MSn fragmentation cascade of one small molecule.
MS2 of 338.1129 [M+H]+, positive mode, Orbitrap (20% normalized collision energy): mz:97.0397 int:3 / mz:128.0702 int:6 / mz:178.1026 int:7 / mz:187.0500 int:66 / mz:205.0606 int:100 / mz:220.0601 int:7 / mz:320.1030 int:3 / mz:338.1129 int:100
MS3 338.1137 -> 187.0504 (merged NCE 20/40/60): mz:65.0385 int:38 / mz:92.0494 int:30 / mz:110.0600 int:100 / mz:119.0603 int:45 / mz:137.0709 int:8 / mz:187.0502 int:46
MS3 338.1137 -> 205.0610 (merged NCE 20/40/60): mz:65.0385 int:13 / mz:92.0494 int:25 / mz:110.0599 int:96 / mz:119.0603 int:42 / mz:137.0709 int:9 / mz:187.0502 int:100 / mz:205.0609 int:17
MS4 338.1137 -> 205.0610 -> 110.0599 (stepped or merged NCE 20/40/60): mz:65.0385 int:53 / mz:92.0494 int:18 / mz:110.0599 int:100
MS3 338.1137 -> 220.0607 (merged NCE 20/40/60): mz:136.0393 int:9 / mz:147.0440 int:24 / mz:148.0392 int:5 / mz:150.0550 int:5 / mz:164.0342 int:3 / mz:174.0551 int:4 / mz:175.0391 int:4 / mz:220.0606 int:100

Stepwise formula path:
C18H16N3O4+ -(C8H9NO2)-> C10H7N2O2+
FORMULA	C18H15N3O4
SMILES	Cc1ccc2ncc(C(=O)Nc3ccc4c(c3)OCCO4)c(=O)n2c1
